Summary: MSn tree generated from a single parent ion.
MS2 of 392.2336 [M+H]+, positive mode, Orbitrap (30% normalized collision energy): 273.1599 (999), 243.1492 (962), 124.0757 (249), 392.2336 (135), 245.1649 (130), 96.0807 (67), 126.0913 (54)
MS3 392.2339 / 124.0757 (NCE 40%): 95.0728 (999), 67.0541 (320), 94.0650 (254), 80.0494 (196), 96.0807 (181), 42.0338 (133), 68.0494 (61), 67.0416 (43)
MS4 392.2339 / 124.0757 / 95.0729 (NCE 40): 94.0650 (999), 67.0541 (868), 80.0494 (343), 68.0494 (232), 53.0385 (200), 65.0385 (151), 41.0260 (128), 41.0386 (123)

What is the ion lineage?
C24H30N3O2+, minus C17H20N2O gives C7H10NO+, minus CHO gives C6H9N+
FORMULA: C24H29N3O2
SMILES: c12ccccc1CCN2C(=O)C1CCN(CC(=O)Nc2cc(C)cc(C)c2)CC1
